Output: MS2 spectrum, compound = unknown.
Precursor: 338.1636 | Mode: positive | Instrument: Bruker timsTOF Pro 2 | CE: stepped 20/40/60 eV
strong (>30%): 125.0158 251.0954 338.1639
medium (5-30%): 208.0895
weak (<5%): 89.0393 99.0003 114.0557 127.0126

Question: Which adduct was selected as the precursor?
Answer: [M+H]+
Question: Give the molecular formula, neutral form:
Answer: C17H24ClN3O2
Question: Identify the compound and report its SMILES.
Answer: O=C(NC1CCN(Cc2ccc(Cl)cc2)CC1)N1CCOCC1
